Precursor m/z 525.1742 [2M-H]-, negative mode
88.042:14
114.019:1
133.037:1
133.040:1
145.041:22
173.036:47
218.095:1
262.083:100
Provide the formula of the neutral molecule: C12H13N3O4. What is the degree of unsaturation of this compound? 8. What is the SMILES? CC(NC(=O)Cn1c(=O)[nH]c2ccccc21)C(=O)O. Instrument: Bruker timsTOF Pro 2. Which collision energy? stepped 20/40/60 eV. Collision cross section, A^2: 206.3.
